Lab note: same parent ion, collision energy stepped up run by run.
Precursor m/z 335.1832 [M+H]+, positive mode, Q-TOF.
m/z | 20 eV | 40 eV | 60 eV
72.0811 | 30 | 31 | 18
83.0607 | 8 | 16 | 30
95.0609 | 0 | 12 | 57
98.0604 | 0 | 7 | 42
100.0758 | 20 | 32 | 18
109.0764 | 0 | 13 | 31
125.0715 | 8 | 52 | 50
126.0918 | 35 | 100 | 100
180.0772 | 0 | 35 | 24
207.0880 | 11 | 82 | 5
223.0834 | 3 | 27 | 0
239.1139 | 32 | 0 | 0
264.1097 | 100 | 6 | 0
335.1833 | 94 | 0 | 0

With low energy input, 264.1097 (C11H14N5O3+) is the prominent product ion; with high energy input, 126.0918 (C7H12NO+) is.
- Exercise: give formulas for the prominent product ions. 264.1097 C11H14N5O3+, 239.1139 C10H15N4O3+, 223.0834 C9H11N4O3+, 207.0880 C9H11N4O2+, 180.0772 C8H10N3O2+, 126.0918 C7H12NO+, 125.0715 C6H9N2O+, 109.0764 C6H9N2+
- Assigned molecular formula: C15H22N6O3
- Compound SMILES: CCN1CCOC(CNC(=O)c2nonc2C)C1c1ccnn1C
